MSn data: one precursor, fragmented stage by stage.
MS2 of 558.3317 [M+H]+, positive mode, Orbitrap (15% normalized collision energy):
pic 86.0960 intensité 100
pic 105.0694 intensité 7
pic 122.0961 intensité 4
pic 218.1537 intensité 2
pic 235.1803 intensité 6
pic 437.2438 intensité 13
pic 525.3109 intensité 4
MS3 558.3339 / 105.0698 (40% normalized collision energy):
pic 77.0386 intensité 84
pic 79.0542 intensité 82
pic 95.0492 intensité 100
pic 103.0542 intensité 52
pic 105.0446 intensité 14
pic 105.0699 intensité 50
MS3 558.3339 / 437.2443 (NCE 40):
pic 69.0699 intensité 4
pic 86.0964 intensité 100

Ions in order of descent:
C34H44N3O4+, minus C26H35N3O4 gives C8H9+
C34H44N3O4+, minus C8H11N gives C26H33N2O4+
formula: C34H43N3O4
class: Organic acids and derivatives > Carboxylic acids and derivatives > Amino acids, peptides, and analogues
smiles: Cc1cc(CCCC(CC(=O)NO)C(=O)NC(C(=O)NC(C)c2ccccc2)C(C)(C)C)ccc1-c1ccccc1
